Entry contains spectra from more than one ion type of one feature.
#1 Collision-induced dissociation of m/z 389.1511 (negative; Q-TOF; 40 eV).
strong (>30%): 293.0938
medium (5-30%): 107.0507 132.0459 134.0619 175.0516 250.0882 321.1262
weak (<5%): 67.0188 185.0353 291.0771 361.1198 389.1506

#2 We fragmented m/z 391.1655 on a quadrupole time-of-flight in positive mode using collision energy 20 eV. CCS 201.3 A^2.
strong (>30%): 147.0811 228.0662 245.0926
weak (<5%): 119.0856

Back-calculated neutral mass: 390.1584 from 389.1511 as [M-H]-; 390.1582 from 391.1655 as [M+H]+.
1. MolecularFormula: C23H22N2O4
2. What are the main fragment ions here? from the [M+H]+ precursor, 245.0926 C13H13N2O3+, 228.0662 C13H10NO3+, 147.0811 C10H11O+
3. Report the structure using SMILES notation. Cc1ccc(C(=O)NC2CCOc3c(C)cccc32)cc1NC(=O)c1ccco1
